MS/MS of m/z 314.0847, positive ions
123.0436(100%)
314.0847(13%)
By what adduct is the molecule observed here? [M+H-H2O]+
Which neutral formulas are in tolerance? C8H19FN5O4PS (+0.1 ppm), C17H17NO4S (+0.5 ppm), C20H14ClN3 (+1.1 ppm), C10H11F6N5O (+3.7 ppm); 33 CHNOPSFCl formulas within 5 ppm
Candidate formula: C17H17NO4S
Give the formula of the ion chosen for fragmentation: C17H16NO3S+
Please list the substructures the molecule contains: amide; alcohol; furan; thiophene
What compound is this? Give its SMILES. Cc1cc(C(=O)NCC(O)(c2ccsc2)c2ccco2)c(C)o1
Which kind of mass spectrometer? Orbitrap ID-X
Collision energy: NCE 15
